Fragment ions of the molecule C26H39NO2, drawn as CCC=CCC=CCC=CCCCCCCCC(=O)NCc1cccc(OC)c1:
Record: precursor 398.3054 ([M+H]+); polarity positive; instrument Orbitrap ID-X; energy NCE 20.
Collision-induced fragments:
strong (>30%): 121.0651 [C8H9O+] 138.0918 [C8H12NO+]
medium (5-30%): 81.0698 [C6H9+] 95.0857 [C7H11+] 136.0761 [C8H10NO+] 398.3071 [C26H40NO2+]
